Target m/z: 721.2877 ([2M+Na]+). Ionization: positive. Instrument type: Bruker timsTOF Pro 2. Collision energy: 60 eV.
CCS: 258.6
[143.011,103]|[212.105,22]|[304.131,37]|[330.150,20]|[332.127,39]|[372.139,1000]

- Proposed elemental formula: C19H21F2NO3
- Main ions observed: 143.011 C7H4NaO2+
- Notes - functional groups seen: amide; alcohol; benzene ring
- What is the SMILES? CC(CO)(CNC(=O)c1ccccc1OC(F)F)Cc1ccccc1
